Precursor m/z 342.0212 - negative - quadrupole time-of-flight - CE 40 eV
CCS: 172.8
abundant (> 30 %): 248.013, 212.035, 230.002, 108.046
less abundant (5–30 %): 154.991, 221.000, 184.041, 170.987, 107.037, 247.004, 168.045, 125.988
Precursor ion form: [M-H]-. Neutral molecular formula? C14H14ClNO5S. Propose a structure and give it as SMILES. COc1cc(S(=O)(=O)Nc2cccc(O)c2)c(OC)cc1Cl. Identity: 4-chloro-N-(3-hydroxyphenyl)-2,5-dimethoxybenzene-1-sulfonamide.
